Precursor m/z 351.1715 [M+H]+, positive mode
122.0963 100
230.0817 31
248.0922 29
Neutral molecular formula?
C21H22N2O3
Ontology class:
Benzene and substituted derivatives / Anilides
Functional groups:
amide; benzene ring; pyridine
Annotated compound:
Paquinimod
Resolved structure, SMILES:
CCc1cccc2c1c(O)c(C(=O)N(CC)c1ccccc1)c(=O)n2C
Which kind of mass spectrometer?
Orbitrap ID-X
Collision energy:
NCE 20
